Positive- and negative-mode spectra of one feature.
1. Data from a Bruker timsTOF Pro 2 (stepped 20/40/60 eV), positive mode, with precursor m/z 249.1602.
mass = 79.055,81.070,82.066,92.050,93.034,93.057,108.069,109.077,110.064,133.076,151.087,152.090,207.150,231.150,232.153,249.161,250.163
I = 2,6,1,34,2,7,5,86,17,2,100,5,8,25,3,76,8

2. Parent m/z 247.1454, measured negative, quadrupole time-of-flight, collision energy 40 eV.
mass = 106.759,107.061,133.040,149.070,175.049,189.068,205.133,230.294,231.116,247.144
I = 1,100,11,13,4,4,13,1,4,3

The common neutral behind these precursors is 248.1529 from 249.1602 as [M+H]+; 248.1527 from 247.1454 as [M-H]-.
Formula: C14H20N2O2. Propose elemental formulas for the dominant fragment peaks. from the [M-H]- precursor, 205.133 C12H17N2O-; 175.049 C9H7N2O2-; 149.070 C8H9N2O-; 133.040 C7H5N2O-; 107.061 C6H7N2-. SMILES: CC(=O)Nc1cccc(NC(=O)CCC(C)C)c1.
